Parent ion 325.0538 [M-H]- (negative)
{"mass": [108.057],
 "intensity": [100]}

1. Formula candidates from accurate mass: C13H15ClN4O2S (+2.0 ppm), C10H14Cl2F2N6 (-4.4 ppm), C14H16ClN2O3P (+7.3 ppm), C13H12ClFN4O3 (+8.8 ppm); 97 CHNOPSFCl formulas within 10 ppm
2. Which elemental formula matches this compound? C13H15ClN4O2S
3. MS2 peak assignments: 108.057 C5H6N3-
4. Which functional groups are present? sulfonamide, benzene ring, aryl chloride
5. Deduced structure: O=S(=O)(NCCn1cnnc1C1CC1)c1ccccc1Cl
6. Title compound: 2-chloro-N-[2-(3-cyclopropyl-4H-1,2,4-triazol-4-yl)ethyl]benzene-1-sulfonamide
7. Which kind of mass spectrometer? Bruker timsTOF Pro 2
8. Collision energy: 40 eV
9. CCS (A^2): 172.3
